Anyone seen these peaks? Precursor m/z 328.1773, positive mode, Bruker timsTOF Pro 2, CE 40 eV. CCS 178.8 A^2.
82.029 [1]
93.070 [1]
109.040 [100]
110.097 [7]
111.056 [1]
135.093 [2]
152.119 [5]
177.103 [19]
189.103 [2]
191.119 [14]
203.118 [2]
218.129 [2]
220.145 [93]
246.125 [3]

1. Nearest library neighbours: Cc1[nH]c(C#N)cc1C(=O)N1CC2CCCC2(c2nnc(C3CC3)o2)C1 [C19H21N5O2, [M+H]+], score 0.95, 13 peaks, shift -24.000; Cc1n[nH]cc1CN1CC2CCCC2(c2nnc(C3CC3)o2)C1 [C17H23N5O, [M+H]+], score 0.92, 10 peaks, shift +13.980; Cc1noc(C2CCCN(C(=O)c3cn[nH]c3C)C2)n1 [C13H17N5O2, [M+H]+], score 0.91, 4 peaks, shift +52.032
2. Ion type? [M+H]+
3. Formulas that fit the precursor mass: C17H21N5O2 (+1.5 ppm), C9H26ClN9S (-6.2 ppm), C15H20F3N5 (+9.0 ppm), C17H26FNO2S (+9.8 ppm); 30 CHNOPSFCl formulas within 10 ppm
4. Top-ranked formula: C17H21N5O2
5. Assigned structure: Cc1[nH]ncc1C(=O)N1CC2CCCC2(c2nnc(C3CC3)o2)C1
